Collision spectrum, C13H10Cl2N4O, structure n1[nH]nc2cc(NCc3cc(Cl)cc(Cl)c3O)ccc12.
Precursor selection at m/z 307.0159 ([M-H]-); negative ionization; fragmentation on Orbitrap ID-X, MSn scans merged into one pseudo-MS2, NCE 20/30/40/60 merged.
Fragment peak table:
strong [>30%]: 133.0517 [C6H5N4-]. medium [5-30%]: 104.0378 65.0144 64.0191. weak [<5%]: 307.0146 [C13H9Cl2N4O-].
